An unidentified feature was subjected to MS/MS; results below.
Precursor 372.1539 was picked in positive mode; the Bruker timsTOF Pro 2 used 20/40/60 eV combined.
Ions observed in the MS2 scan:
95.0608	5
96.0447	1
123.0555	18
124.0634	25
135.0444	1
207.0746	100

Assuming [M+H]+, what neutral mass results? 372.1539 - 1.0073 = 371.1466 Da.
Mass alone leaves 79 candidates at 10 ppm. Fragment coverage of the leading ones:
C17H20F3N3O3 +2.6 ppm, 100%
C15H17N9O3 +3.2 ppm, 100%
C19H21N3O5 -4.0 ppm, 100%
Peak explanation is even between C17H20F3N3O3 and C15H17N9O3. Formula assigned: C17H20F3N3O3 (+2.6 ppm, RDBE 8).
Can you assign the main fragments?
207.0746 C8H10F3N2O+, loss of C9H11NO2
124.0634 C6H8N2O+, loss of C11H13F3NO2
123.0555 C6H7N2O+, loss of C11H14F3NO2
95.0608 C5H7N2+, loss of C12H14F3NO3
The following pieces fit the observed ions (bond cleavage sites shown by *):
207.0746 *Cc1c(C)nn(C)c1OCC(F)(F)F
95.0608 *c1c(C)nn(C)c1*
So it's c1(C)nn(C)c(OCC(F)(F)F)c1CN(C)Cc1ccc2c(c1)OCO2, which fits C17H20F3N3O3.
